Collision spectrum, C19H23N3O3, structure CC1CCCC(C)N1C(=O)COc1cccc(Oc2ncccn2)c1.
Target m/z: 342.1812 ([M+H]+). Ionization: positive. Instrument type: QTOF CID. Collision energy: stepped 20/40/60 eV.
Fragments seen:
  m/z (Th)     Height
   70.0652          7
   84.0806          5
   98.0967         11
  112.1123         24
  126.1281          7
  140.1073          6
  189.0666          9
  201.0665         14
  229.0609          4
  246.0880         12
  272.1033          4
  342.1816        100
CCS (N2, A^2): 176.5
